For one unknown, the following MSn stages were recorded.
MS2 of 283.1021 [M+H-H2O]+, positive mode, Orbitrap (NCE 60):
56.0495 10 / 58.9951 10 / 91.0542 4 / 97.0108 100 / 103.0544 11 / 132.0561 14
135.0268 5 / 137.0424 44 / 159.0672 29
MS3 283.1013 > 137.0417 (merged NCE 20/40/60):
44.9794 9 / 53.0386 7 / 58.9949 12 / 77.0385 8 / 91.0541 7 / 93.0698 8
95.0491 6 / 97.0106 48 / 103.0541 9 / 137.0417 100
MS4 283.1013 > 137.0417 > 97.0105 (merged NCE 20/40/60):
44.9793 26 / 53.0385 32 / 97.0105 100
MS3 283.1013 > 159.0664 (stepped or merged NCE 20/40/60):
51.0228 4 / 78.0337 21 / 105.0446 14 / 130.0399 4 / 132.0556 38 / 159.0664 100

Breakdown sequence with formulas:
C15H15N4S+ -(C7H6N4)-> C8H9S+ -(C3H4)-> C5H5S+
C15H15N4S+ -(C7H8S)-> C8H7N4+
Formula	C15H16N4OS
Smiles	c1cc(CC(C)(O)CNc2ncnc3cnccc23)cs1
